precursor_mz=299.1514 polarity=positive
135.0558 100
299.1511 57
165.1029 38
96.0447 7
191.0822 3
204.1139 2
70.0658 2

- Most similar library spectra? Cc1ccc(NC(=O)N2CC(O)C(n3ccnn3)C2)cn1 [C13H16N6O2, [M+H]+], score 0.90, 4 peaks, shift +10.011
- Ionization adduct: [M+H]+
- Which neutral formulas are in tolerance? C9H18N10S (+1.5 ppm), C16H18N4O2 (+3.8 ppm), C11H24FN2O4P (-5.5 ppm), C11H18F4N4O (+8.2 ppm); 29 CHNOPSFCl formulas within 10 ppm
- Molecular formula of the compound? C16H18N4O2
- Which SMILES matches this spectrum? Cc1ccncc1NC(=O)N1CCC(Oc2cccnc2)C1
- Which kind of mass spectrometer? Bruker timsTOF Pro 2
- Which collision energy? 20 eV
